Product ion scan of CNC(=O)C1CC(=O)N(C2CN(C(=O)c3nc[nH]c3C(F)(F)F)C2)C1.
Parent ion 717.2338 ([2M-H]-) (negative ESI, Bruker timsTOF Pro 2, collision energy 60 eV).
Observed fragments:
strong (>30%): 358.1134 [C14H15F3N5O3-]
medium (5-30%): 190.0233 [C6H3F3N3O-]
weak (<5%): 245.0656 [C9H8F3N4O-] 112.0395 [C5H6NO2-] 110.0237 [C5H4NO2-]
